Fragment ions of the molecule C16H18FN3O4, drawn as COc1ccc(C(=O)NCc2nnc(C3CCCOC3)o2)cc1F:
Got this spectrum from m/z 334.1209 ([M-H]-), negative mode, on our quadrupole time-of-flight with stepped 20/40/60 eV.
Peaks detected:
30-100%:
153.067; 334.121; 206.050
5-30%:
307.110; 191.026; 128.072
0-5%:
280.097
